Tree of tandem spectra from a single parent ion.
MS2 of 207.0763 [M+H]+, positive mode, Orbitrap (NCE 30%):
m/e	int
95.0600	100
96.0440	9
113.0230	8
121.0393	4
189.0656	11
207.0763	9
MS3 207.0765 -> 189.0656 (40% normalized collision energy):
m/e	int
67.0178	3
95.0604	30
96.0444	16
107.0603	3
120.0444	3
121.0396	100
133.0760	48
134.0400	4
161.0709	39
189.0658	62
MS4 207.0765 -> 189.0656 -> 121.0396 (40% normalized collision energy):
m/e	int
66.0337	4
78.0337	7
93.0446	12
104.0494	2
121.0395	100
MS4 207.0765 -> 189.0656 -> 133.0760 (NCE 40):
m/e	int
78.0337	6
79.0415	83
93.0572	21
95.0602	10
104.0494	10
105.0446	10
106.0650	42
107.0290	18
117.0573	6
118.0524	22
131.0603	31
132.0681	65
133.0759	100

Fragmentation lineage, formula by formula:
C10H11N2O3+ -(H2O)-> C10H9N2O2+ -(C4H4O)-> C6H5N2O+
C10H11N2O3+ -(H2O)-> C10H9N2O2+ -(C2O2)-> C8H9N2+
formula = C10H10N2O3
smiles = O=C(O)C1CC1C(=O)Nc1ccncc1
